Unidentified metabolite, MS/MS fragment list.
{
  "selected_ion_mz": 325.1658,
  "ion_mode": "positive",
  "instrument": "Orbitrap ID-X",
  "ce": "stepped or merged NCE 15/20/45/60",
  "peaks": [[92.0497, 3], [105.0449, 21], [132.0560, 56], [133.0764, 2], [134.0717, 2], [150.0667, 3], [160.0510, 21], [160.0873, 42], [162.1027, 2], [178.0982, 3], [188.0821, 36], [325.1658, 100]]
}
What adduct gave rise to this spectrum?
[M+H]+
Mass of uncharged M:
324.1586
Peak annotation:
188.0821 C10H10N3O+, 160.0873 C9H10N3+, 160.0510 C8H6N3O+, 132.0560 C7H6N3+
Formula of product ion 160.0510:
C8H6N3O+
Neutral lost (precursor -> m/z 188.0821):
C8H11NO
Candidate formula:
C18H20N4O2
Best-matching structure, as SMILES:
CCOc1cccc(NC(=O)c2cc3cnn(CC)c3nc2C)c1
